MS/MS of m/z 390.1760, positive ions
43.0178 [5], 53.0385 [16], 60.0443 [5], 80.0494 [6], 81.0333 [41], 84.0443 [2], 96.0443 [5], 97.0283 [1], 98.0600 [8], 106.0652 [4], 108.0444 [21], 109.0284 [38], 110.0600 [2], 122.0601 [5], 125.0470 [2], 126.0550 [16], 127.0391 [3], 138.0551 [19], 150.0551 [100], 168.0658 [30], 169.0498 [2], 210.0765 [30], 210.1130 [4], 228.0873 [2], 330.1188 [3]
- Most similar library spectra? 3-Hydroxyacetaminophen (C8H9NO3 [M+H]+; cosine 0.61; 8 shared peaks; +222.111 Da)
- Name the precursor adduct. [M+H]+
- Formulas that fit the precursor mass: C17H27NO9 (+0.4 ppm), C18H26ClF2N3O2 (+1.4 ppm), C17H26F2N3O3P (+1.9 ppm), C16H31ClF2NO3P (-2.8 ppm); 42 CHNOPSFCl formulas within 5 ppm
- Give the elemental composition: C17H27NO9
- Write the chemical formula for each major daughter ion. 210.0765 C10H12NO4+; 168.0658 C8H10NO3+; 109.0284 C6H5O2+; 108.0444 C6H6NO+; 81.0333 C5H5O+
- Class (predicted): Carbohydrates and carbohydrate conjugates
- Output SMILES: CC(=O)NC1C(OC(C)C)OC(COC(C)=O)C(OC(C)=O)C1OC(C)=O
- Instrument: Orbitrap ID-X
- Collision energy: NCE 15/20/60 merged
